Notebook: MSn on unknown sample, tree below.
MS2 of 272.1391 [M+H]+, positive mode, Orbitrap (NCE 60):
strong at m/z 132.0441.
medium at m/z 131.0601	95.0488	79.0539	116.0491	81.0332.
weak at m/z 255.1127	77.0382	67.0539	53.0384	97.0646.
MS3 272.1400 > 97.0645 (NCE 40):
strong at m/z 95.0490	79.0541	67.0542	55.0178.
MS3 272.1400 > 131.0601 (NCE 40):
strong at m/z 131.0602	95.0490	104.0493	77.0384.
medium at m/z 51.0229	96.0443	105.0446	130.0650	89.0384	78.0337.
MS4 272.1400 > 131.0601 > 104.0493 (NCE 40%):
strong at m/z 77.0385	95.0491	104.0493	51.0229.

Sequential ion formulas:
C15H18N3O2+ -(C9H9N3O)-> C6H9O+
C15H18N3O2+ -(C7H11NO2)-> C8H7N2+ -(CHN)-> C7H6N+
Question: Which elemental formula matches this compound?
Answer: C15H17N3O2
Question: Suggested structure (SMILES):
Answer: NCc1ccc(-c2noc(C3CC4CCC3O4)n2)cc1
